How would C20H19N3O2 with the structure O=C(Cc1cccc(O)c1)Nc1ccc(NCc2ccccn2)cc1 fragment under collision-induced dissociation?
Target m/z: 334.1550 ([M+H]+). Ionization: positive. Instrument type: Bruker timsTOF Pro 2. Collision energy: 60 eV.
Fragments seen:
77.039|3; 80.050|11; 81.057|9; 93.057|2; 107.050|15; 107.061|13; 108.069|100
